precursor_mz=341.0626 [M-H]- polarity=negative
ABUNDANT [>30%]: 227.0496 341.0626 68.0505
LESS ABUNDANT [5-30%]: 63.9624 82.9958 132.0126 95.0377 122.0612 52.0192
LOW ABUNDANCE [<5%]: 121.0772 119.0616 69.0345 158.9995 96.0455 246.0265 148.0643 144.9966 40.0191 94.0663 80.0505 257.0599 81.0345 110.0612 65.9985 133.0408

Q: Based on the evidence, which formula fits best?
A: C14H18N2O4S2
Q: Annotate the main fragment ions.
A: 227.0496 C9H11N2O3S-, 132.0126 C4H6NO2S-, 82.9958 C4H3S-, 68.0505 C4H6N-, 63.9624 O2S-
Q: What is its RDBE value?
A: 7
Q: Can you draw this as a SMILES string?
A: Cc1noc(C)c1S(=O)(=O)NC1(c2cccs2)CCOCC1
Q: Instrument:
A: Orbitrap ID-X, MSn scans merged into one pseudo-MS2
Q: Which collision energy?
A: merged NCE 20/40/45/60
